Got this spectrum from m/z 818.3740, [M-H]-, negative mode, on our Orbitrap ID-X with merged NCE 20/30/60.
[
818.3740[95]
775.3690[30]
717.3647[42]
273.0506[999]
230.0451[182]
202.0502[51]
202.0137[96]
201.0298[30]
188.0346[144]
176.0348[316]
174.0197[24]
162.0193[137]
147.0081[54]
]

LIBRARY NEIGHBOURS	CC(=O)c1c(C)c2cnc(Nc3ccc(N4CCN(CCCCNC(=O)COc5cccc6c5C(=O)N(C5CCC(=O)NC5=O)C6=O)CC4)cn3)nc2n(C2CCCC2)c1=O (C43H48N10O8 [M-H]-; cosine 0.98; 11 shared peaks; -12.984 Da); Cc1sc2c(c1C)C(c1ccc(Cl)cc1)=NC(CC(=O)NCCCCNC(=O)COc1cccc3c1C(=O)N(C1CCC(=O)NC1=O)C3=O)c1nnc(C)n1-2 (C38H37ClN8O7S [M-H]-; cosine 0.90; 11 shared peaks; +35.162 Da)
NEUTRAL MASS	819.3816
FORMULA	C42H49N11O7
FRAGMENTS	273.0506 C13H9N2O5-; 230.0451 C12H8NO4-; 188.0346 C10H6NO3-; 176.0348 C9H6NO3-; 162.0193 C8H4NO3-
SMILES	c1nc(Nc2ccc(N3CCN(CCCCNC(=O)COc4cccc5c4C(=O)N(C4CCC(=O)NC4=O)C5=O)CC3)cn2)nc2c1cc(C(=O)N(C)C)n2C1CCCC1
NAME	BSJ-04-132
